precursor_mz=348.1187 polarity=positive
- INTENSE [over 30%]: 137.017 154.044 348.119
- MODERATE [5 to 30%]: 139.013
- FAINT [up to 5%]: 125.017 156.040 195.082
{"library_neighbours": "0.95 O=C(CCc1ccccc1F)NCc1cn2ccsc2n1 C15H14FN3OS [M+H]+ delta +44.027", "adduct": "[M+H]+", "neutral_mass": "347.1104", "formula": "C17H18FN3O2S", "smiles": "COc1ccc(CCCC(=O)NCc2cn3ccsc3n2)cc1F", "instrument": "Bruker timsTOF Pro 2", "collision_energy": "20 eV", "ccs": "167.3"}
